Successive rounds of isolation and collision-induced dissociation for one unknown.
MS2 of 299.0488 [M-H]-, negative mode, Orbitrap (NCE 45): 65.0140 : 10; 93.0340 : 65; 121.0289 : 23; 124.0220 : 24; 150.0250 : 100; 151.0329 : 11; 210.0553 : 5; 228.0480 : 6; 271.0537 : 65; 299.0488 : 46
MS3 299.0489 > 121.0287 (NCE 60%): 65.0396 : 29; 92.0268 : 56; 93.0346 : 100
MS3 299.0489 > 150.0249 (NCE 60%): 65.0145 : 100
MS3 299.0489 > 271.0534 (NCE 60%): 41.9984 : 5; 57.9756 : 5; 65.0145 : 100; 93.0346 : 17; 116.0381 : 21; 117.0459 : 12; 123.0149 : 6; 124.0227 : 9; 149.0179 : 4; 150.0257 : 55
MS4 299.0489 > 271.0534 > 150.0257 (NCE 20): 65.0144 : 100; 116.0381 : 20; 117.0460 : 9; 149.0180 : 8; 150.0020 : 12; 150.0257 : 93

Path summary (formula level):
C15H11N2O3S- -(C8H6N2OS)-> C7H5O2-
C15H11N2O3S- -(C8H5O3)-> C7H6N2S-
C15H11N2O3S- -(CO)-> C14H11N2O2S- -(C7H5O2)-> C7H6N2S-
Question: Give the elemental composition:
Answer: C15H12N2O3S
Question: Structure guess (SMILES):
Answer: Cc1sc(NC(=O)c2ccc3c(c2)OCO3)c(C#N)c1C
